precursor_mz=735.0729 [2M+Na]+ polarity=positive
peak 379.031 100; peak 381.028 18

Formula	C15H17ClN2O2S2
Instrument	Bruker timsTOF Pro 2
Collision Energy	20 eV
Ccs	270.3
